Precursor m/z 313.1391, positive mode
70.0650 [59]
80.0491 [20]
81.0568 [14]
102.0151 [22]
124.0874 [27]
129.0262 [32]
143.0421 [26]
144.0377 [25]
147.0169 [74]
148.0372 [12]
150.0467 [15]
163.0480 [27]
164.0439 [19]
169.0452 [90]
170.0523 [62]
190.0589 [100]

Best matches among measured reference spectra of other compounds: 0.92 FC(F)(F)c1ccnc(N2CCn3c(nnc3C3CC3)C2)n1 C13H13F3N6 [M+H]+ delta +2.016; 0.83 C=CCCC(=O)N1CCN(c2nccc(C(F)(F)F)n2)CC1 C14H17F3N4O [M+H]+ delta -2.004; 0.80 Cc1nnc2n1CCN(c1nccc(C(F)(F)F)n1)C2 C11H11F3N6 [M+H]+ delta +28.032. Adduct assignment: [M+H]+. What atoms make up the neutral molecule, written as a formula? C13H15F3N6. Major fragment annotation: 190.0589 C7H7F3N3+, 170.0523 C7H6F2N3+, 147.0169 C5H2F3N2+. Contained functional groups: pyrimidine; trifluoromethyl. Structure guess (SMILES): CC(C)c1nnc2n1CCN(c1nccc(C(F)(F)F)n1)C2. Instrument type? Bruker timsTOF Pro 2. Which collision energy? 60 eV. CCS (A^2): 170.0.
